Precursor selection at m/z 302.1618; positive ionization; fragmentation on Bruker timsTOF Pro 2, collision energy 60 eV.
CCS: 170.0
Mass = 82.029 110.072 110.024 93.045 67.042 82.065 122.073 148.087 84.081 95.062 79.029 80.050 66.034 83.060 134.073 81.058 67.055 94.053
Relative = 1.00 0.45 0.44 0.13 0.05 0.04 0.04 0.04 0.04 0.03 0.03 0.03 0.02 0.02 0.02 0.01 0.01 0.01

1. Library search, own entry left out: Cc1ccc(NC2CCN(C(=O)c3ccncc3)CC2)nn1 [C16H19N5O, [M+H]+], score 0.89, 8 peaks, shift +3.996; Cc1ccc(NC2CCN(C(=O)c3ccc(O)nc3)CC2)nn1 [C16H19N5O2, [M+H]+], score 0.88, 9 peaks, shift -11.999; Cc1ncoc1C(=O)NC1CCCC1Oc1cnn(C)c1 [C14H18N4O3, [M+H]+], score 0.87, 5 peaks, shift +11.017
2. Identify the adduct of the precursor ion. [M+H]+
3. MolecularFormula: C15H19N5O2
4. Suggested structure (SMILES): Cc1ccc(NC2CCN(C(=O)c3cc(C)no3)CC2)nn1
5. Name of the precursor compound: 6-methyl-N-[1-(3-methyl-1,2-oxazole-5-carbonyl)piperidin-4-yl]pyridazin-3-amine
